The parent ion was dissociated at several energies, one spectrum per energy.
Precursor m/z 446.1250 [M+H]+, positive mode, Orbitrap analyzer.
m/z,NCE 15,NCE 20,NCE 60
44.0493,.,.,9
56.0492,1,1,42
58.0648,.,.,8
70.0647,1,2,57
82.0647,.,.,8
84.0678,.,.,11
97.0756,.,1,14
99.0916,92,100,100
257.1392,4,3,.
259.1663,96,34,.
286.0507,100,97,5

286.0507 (C12H14Cl2N3O+) dominates at low energy and 99.0916 (C5H11N2+) at high energy.
1. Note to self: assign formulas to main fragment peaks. 286.0507 C12H14Cl2N3O+, 259.1663 C13H19N6+, 99.0916 C5H11N2+, 97.0756 C5H9N2+, 84.0678 C4H8N2+, 70.0647 C4H8N+, 56.0492 C3H6N+
2. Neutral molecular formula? C20H21Cl2N7O
3. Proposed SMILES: n1nc(CN2CCN(C(=O)Nc3ccc(Cl)c(Cl)c3)CC2)n(-c2ccc(C)cc2)n1
